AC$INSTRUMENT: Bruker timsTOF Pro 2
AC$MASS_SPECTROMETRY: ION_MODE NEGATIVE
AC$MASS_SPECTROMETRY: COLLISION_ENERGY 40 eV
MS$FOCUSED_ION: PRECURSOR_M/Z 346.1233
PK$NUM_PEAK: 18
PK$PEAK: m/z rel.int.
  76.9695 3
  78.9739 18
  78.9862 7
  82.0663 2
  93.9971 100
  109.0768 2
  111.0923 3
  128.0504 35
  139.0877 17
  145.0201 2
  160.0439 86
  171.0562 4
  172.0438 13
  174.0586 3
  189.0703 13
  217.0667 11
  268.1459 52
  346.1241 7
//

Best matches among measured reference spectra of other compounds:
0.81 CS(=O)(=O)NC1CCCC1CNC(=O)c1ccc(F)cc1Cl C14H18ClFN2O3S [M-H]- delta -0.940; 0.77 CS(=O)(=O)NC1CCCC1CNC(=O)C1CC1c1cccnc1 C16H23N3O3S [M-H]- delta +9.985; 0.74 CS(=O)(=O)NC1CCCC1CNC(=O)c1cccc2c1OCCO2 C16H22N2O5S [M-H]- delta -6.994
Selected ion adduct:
[M-H]-
Which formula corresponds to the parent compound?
C17H21N3O3S
Identify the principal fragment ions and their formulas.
268.1459 C16H18N3O-, 160.0439 C6H10NO2S-, 93.9971 CH4NO2S-
Best-matching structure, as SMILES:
CS(=O)(=O)NC1CCCC1CNC(=O)c1nccc2ccccc12
